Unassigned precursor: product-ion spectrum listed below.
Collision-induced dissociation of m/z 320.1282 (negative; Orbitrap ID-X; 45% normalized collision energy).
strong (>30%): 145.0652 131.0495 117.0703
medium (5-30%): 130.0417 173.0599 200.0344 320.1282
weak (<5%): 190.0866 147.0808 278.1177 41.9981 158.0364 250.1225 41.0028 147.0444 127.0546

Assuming [M-H]-, subtracting the adduct gives 320.1282 + 1.0073 = 321.1355 Da for the neutral.
5 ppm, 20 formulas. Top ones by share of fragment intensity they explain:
C14H20N5O2P 0.0 ppm, 96%
C10H17F2N7O3 -1.9 ppm, 100%
C20H19NO3 -3.2 ppm, 100%
Equal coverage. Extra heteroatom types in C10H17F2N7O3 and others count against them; C20H19NO3 stands (-3.2 ppm, RDBE 12).
Main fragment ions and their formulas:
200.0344 C11H6NO3-, loss of C9H12
173.0599 C11H9O2-, loss of C9H9NO
145.0652 C10H9O-, loss of C10H9NO2
131.0495 C9H7O-, loss of C11H11NO2
130.0417 C9H6O-, loss of C11H12NO2
117.0703 C9H9-, loss of C11H9NO3
Likely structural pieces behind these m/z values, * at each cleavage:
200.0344 *C(=O)C1=C(O)C(=O)N(*)C1c1ccccc1
173.0599 *C(O)=C(C(C)=O)C(*)c1ccccc1
Output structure CC(=O)C1=C(O)C(=O)N(C(C)c2ccccc2)C1c1ccccc1, formula C20H19NO3.
